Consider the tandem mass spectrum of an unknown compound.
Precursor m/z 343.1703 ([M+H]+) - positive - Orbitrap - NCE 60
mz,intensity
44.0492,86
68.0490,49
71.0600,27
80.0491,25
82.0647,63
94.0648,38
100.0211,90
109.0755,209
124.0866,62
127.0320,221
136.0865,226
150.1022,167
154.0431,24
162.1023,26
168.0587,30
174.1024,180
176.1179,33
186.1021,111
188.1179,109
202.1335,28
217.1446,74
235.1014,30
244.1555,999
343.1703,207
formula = C17H22N6S
groups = aniline nitrogen, pyrrolidine, pyrimidine
smiles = Cc1ncnc(N2CC3CN(c4nc(C5CC5)ns4)CC3C2)c1C
